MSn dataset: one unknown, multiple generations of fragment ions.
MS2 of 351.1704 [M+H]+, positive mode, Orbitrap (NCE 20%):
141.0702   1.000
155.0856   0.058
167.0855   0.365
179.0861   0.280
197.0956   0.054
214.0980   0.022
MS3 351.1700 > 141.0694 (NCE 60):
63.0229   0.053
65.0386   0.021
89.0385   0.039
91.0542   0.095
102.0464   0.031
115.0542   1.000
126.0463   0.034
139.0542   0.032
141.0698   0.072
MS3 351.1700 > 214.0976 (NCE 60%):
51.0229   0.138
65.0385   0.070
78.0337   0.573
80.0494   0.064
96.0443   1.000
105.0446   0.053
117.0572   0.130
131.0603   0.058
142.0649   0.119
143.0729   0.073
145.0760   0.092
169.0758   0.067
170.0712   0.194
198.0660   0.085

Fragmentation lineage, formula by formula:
C21H23N2O3+ -(C10H14N2O3)-> C11H9+
Formula	C21H22N2O3
Smiles	C(OC1CN(C(=O)c2cc(C(C)C)on2)C1)c1cccc2ccccc12
